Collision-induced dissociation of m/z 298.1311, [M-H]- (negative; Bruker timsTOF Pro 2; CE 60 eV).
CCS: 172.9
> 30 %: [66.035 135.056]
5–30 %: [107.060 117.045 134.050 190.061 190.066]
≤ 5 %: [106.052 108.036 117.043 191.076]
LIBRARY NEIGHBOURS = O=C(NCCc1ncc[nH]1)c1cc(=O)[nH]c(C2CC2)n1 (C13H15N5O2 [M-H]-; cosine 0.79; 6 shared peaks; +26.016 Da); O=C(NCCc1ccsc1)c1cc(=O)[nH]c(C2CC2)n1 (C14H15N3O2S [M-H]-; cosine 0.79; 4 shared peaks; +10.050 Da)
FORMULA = C15H17N5O2
PRECURSOR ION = C15H16N5O2-
FRAGMENTS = 135.056 C7H7N2O-, 107.060 C6H7N2-, 66.035 C4H4N-
GROUPS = amide; pyrrolidine; imidazole; pyrimidine
SMILES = O=C(c1cc(=O)[nH]c(C2CC2)n1)N1CCCC1c1ncc[nH]1
NAME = 2-cyclopropyl-6-[2-(1H-imidazol-2-yl)pyrrolidine-1-carbonyl]-3,4-dihydropyrimidin-4-one
